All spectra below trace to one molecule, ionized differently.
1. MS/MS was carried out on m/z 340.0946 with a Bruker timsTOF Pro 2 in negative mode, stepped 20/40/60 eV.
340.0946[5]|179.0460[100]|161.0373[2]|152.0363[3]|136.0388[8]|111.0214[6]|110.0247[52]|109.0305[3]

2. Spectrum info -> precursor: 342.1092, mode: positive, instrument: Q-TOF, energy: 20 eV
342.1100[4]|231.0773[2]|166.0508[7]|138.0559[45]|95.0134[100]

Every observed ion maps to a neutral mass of 341.1019 from 340.0946 as [M-H]-, 341.1019 from 342.1092 as [M+H]+.
Composition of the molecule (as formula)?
C17H15N3O5
Interpreted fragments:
from the [M+H]+ precursor, 138.0559 C7H8NO2+, 95.0134 C5H3O2+
Suggested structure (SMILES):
o1ccc(C(=O)NC(C)c2nc(-c3ccc(C(=O)OC)cc3)no2)c1
